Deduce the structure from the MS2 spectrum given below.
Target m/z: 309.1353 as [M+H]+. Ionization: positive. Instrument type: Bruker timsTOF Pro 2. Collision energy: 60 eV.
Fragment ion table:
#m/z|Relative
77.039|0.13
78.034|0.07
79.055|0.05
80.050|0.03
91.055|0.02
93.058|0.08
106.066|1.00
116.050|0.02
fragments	106.066 C7H8N+; 93.058 C6H7N+; 80.050 C5H6N+; 79.055 C6H7+; 78.034 C5H4N+; 77.039 C6H5+
diagnostic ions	77.039 = phenyl
formula	C17H16N4O2
rdbe	12
smiles	O=C(NCCc1ccncc1)Nc1cc(-c2ccccc2)on1
